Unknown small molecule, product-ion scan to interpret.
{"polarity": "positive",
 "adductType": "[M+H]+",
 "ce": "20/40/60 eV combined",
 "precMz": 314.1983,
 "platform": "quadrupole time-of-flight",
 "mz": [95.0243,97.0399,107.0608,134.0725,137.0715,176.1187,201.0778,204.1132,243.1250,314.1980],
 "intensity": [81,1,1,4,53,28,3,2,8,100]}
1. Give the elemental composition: C17H23N5O
2. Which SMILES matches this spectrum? CC(C)n1ccc(C(=O)N(C)c2cccnc2N2CCCC2)n1
